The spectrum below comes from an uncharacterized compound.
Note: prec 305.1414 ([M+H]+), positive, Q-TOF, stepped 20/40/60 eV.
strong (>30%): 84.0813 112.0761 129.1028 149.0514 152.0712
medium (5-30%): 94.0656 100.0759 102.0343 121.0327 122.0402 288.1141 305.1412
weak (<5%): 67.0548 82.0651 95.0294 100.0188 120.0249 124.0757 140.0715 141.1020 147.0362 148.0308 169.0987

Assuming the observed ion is [M+H]+, M is 305.1414 - 1.0073 = 304.1341 Da.
Formula: C15H17FN4O2, +1.9 ppm, RDBE 9 (one of 34 candidates at 10 ppm).
My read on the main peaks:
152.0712 C8H10NO2+, loss of C7H8FN3
149.0514 C8H6FN2+, loss of C7H12N2O2
129.1028 C6H13N2O+, loss of C9H5FN2O
122.0402 C7H5FN+, loss of C8H13N3O2
121.0327 C7H4FN+, loss of C8H14N3O2
112.0761 C6H10NO+, loss of C9H8FN3O
84.0813 C5H10N+, loss of C10H8FN3O2; tetrahydropyridinium (piperidine type)
Q: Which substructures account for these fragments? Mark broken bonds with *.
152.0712 *CC(=O)N1CCCC(C(*)=O)C1
149.0514 *CNc1ccc(F)c(C#N)c1
129.1028 *N1CCCC(C(N)=O)C1
122.0402 *c1ccc(F)c(C#N)c1
The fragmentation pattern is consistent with N#Cc1cc(NCC(=O)N2CCCC(C(N)=O)C2)ccc1F, formula C15H17FN4O2.
